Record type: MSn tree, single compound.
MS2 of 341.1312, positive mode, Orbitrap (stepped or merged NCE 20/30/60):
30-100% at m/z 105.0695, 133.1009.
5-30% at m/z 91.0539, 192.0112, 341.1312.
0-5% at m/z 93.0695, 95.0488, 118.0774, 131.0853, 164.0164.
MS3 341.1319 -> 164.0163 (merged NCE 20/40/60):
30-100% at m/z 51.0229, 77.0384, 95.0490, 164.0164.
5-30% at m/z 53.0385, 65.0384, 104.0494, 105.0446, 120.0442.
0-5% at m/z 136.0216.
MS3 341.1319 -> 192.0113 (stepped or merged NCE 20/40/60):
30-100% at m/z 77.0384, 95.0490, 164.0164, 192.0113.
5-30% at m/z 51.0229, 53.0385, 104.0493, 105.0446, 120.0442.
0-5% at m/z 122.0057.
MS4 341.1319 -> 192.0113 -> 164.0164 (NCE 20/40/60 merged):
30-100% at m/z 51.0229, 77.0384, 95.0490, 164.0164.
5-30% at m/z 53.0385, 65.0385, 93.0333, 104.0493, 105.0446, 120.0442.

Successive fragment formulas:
C19H21N2O2S+ -(C11H15NO)-> C8H6NOS+
C19H21N2O2S+ -(C10H15N)-> C9H6NO2S+ -(CO)-> C8H6NOS+
Ion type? [M+H]+. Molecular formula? C19H20N2O2S. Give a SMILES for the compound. CC(C)c1ccc(CNC(=O)CSc2nc3ccccc3o2)cc1.
